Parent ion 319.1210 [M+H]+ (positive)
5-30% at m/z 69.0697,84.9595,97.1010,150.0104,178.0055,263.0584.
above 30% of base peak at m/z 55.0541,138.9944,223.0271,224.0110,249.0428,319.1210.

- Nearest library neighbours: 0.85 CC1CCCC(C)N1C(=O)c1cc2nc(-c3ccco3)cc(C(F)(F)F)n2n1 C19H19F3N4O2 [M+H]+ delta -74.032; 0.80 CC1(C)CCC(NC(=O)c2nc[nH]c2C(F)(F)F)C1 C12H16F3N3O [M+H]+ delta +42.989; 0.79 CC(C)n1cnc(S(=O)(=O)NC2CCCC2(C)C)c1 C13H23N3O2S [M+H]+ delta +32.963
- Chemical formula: C17H19ClN2O2
- Give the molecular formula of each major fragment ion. 249.0428 C12H10ClN2O2+, 223.0271 C10H8ClN2O2+, 150.0104 C8H5ClN+, 97.1010 C7H13+, 55.0541 C4H7+
- Connectivity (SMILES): CC1CCCC(C)N1C(=O)c1cc(-c2ccccc2Cl)on1
- Exam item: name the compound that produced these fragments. 1-{[5-(2-chlorophenyl)-3-isoxazolyl]carbonyl}-2,6-dimethylpiperidine
- Instrument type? Orbitrap ID-X
- CE: merged NCE 20/30/60
